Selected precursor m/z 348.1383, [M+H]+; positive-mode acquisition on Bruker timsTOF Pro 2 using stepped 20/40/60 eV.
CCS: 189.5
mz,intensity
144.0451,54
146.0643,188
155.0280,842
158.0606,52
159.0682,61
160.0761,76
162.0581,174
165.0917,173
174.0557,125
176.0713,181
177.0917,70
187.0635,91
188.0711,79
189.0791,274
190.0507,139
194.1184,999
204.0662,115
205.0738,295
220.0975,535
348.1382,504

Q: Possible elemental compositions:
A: C11H20F3N3O6 (+1.7 ppm), C17H21N3O3S (+1.9 ppm), C14H25ClF3NOS (+3.7 ppm), C11H23F2N3O5S (-4.7 ppm), C14H23Cl2N5O (+8.8 ppm); 71 CHNOPSFCl formulas within 10 ppm
Q: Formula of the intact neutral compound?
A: C17H21N3O3S
Q: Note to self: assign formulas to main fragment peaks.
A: 220.0975 C12H14NO3+; 194.1184 C11H16NO2+; 190.0507 C10H8NO3+; 189.0791 C11H11NO2+; 176.0713 C10H10NO2+; 174.0557 C10H8NO2+; 165.0917 C10H13O2+; 155.0280 C6H7N2OS+
Q: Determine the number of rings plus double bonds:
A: 9
Q: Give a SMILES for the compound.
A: c1(CC)cnc(NC(=O)N2CCc3cc(OC)c(OC)cc3C2)s1
